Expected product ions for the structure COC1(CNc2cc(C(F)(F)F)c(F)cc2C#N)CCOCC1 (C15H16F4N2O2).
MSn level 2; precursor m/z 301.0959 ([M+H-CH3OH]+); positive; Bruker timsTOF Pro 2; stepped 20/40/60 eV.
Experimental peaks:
97.066/100 (C6H9O+)
172.057/14
185.063/14
186.067/19
187.075/15
188.013/52
215.025/61
216.045/37 (C10H6F4N+)
217.041/26
240.044/17 (C12H6F4N+)
254.054/14
255.056/26 (C12H7F4N2+)
256.072/16
266.060/19 (C14H8F4N+)
267.056/31 (C13H7F4N2+)
268.063/34 (C13H8F4N2+)
271.086/21 (C13H11F4N2+)
283.086/91 (C14H11F4N2+)
284.072/99 (C14H10F4NO+)
301.097/62 (C14H13F4N2O+)
